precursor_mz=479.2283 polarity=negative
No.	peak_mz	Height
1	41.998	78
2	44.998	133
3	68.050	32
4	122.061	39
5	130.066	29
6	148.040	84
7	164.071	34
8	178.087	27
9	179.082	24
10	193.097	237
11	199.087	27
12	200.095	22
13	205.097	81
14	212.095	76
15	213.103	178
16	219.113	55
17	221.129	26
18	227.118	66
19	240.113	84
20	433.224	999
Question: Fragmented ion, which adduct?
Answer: [M+HCOO]-
Question: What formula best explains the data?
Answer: C25H30N4O3
Question: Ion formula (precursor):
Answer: C26H31N4O5-
Question: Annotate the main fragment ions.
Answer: 433.224 C25H29N4O3-, 240.113 C14H14N3O-, 227.118 C14H15N2O-, 213.103 C13H13N2O-, 205.097 C11H13N2O2-, 193.097 C10H13N2O2-, 148.040 C8H6NO2-, 41.998 CNO-
Question: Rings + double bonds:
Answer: 13
Question: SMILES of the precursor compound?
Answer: N1(CC(=O)NCc2cccc(OC)c2)CCC2(CC1)N=C(c1ccc(C)c(C)c1)C(=O)N2
Question: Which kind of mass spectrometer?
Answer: Orbitrap ID-X
Question: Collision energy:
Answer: NCE 15/20/60 merged
